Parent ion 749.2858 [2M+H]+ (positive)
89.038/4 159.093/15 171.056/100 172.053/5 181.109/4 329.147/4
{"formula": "C21H18N4O3", "precursor_ion": "C42H37N8O6+", "smiles": "c1(-n2cccn2)ccc(C(=O)NC(Cc2c[nH]c3ccccc23)C(=O)O)cc1", "instrument": "Bruker timsTOF Pro 2", "collision_energy": "60 eV", "ccs": "270.0"}
